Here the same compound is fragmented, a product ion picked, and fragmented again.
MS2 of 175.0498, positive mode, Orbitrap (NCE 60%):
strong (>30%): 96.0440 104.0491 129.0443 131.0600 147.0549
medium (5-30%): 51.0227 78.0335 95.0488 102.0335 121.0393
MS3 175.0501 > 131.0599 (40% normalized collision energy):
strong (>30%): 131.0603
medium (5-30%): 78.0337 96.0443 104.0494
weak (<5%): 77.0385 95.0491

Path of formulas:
C9H7N2O2+ -(CO2)-> C8H7N2+
Which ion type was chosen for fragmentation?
[M+H]+
State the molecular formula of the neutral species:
C9H6N2O2
Propose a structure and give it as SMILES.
C(=O)(O)c1ccc2cnccc2n1
